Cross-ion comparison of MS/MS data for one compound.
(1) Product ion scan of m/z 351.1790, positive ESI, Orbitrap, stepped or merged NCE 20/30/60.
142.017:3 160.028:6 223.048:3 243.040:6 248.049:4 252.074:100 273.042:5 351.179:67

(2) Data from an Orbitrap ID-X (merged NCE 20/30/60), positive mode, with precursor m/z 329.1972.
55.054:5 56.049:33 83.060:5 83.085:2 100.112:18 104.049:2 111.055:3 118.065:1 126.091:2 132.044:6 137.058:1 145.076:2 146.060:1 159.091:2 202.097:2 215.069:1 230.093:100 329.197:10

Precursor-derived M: 328.1898 from 351.1790 as [M+Na]+; 328.1899 from 329.1972 as [M+H]+.
Question: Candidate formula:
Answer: C18H24N4O2
Question: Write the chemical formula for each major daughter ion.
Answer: from the [M+H]+ precursor, 230.093 C12H12N3O2+; 100.112 C6H14N+; 83.060 C4H7N2+; 56.049 C3H6N+; 55.054 C4H7+
Question: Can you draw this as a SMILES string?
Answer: Cc1c(NC(=O)N2CCC(C)CC2)c(=O)n(-c2ccccc2)n1C
